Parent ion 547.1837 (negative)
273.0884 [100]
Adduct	[2M-H]-
Formula	C14H14N2O4
Instrument	Bruker timsTOF Pro 2
Collision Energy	20 eV
Ccs	225.3
